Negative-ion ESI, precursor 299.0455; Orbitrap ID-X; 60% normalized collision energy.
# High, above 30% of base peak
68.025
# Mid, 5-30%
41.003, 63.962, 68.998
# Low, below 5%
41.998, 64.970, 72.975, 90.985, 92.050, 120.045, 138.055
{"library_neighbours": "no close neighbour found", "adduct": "[M-H]-", "formula": "C10H12N4O5S", "diagnostic_ions": "41.998 = cyanate", "class": "Organic acids and derivatives > Carboxylic acids and derivatives > Amino acids, peptides, and analogues", "smiles": "CC1(Cn2ccnn2)C(C(=O)O)N2C(=O)CC2S1(=O)=O", "name": "Tazobactam"}
